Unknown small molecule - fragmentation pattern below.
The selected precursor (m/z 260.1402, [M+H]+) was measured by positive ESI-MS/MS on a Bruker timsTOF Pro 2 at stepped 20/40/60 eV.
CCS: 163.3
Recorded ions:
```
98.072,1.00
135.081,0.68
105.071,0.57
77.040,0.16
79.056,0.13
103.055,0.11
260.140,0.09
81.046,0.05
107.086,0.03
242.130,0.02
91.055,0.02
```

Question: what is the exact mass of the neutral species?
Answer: 259.1321
Question: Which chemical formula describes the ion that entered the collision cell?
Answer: C14H18N3O2+
Question: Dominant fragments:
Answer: 135.081 C9H11O+; 105.071 C8H9+; 103.055 C8H7+; 98.072 C4H8N3+; 81.046 C4H5N2+; 79.056 C6H7+; 77.040 C6H5+
Question: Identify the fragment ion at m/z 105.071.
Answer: C8H9+
Question: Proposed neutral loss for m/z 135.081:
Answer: C5H7N3O
Question: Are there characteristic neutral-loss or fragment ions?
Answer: 77.040 = phenyl
Question: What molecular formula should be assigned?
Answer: C14H17N3O2
Question: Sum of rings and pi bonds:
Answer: 8
Question: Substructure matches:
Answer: amide, methoxy, benzene ring, pyrazole
Question: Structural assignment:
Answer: COc1ccc(C)cc1CC(=O)Nc1cc(C)n[nH]1
